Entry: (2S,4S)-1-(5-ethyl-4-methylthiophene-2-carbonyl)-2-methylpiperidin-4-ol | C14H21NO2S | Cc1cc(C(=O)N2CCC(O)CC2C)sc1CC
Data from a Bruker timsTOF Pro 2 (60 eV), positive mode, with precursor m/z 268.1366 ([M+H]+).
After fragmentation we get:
[110.019, 100] C6H6S+
[153.038, 68] C8H9OS+
[91.054, 65]
[138.014, 34] C7H6OS+
[81.070, 13] C6H9+
[97.011, 13] C5H5S+
[79.055, 10] C6H7+
[109.011, 10] C6H5S+
[125.042, 8] C7H9S+
[66.047, 8] C5H6+
[77.039, 8] C6H5+
[84.003, 7]
